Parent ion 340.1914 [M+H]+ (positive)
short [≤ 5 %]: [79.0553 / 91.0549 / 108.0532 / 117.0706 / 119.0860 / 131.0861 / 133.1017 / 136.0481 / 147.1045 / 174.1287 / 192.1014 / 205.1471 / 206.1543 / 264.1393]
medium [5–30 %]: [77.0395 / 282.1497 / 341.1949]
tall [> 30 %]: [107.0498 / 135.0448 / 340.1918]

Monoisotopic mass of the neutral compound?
339.1834
What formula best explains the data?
C21H25NO3
Can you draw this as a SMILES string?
c1c(C)ccc(C)c1C1CN(Cc2ccc(C(=O)O)cc2)C(C)CO1
MS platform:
Bruker timsTOF Pro 2
Energy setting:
20/40/60 eV combined
CCS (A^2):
188.4
